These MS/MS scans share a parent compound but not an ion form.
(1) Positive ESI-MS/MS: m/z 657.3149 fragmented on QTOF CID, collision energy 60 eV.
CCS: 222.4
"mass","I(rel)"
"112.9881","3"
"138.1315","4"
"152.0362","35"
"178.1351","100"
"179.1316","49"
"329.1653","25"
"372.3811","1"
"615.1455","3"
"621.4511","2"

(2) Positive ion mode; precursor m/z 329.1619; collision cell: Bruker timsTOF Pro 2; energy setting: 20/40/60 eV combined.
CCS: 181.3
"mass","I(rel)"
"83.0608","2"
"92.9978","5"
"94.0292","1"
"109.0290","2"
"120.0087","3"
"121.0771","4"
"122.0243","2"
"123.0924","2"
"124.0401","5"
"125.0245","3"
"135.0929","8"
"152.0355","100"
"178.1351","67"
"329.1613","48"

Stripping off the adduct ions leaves 328.1538 from 657.3149 as [2M+H]+, 328.1546 from 329.1619 as [M+H]+.
formula: C17H20N4O3
fragments: from the [M+H]+ precursor, 178.1351 C10H16N3+, 152.0355 C7H6NO3+, 135.0929 C8H11N2+, 124.0401 C6H6NO2+, 92.9978 C5HO2+
smiles: COc1cc(=O)[nH]cc1C(=O)N1CCN(c2cnccc2C)CC1
